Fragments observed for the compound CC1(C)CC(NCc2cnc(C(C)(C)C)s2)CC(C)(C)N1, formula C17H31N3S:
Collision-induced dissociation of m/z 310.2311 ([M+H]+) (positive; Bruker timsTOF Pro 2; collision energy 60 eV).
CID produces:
77.039 (22), 91.055 (22), 96.081 (27, C6H10N+), 97.011 (20), 106.066 (19), 120.081 (70, C8H10N+), 137.043 (100, C8H9S+), 139.046 (34, C7H9NS+)
Ion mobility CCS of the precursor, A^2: 182.6
